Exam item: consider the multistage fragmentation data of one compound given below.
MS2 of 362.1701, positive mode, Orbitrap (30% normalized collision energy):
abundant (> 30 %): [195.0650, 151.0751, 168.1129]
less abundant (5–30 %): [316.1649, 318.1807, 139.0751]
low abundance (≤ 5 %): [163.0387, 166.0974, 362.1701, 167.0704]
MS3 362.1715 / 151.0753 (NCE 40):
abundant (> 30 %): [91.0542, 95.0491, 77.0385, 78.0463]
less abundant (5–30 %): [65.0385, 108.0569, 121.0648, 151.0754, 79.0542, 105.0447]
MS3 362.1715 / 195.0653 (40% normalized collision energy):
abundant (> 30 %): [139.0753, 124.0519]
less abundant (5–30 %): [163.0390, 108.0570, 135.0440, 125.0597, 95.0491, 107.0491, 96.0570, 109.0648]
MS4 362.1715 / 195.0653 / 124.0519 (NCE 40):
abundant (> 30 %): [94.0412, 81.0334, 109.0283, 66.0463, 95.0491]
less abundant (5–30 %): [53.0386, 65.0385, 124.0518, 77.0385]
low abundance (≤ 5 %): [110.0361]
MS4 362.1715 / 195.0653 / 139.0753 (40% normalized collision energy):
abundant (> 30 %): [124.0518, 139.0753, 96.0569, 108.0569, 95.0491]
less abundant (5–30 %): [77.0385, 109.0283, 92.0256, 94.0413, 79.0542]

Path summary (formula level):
C18H24N3O5+, minus C9H13N3O3 gives C9H11O2+
C18H24N3O5+, minus C8H13N3O gives C10H11O4+, minus C3H3O2 gives C7H8O2+
C18H24N3O5+, minus C8H13N3O gives C10H11O4+, minus C2O2 gives C8H11O2+
Precursor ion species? [M+H]+. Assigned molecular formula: C18H23N3O5. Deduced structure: COc1cc(OC)cc(C(C(=O)O)N2CCCC(c3nc(C)no3)C2)c1.
